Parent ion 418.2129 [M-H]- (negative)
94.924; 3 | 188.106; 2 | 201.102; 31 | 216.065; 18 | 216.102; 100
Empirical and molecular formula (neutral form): C25H29N3O3. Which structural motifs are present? amide; lactam; benzene ring. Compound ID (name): 1-(3-CYCLOBUTANEAMIDOPHENYL)-5-OXO-N-[4-(PROPAN-2-YL)PHENYL]PYRROLIDINE-3-CARBOXAMIDE. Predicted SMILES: CC(C)c1ccc(NC(=O)C2CC(=O)N(c3cccc(NC(=O)C4CCC4)c3)C2)cc1. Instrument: Orbitrap ID-X. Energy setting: NCE 30.
